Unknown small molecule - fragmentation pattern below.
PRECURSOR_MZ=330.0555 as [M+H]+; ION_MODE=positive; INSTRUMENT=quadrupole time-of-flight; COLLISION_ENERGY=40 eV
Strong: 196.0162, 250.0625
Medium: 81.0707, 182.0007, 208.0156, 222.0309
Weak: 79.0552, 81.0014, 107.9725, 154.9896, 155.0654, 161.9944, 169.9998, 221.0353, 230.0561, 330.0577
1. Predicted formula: C10H14F3N3O2S2
2. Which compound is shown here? 4-methanesulfonyl-1-[3-(trifluoromethyl)-1,2,4-thiadiazol-5-yl]azepane
3. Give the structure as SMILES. CS(=O)(=O)C1CCCN(c2nc(C(F)(F)F)ns2)CC1
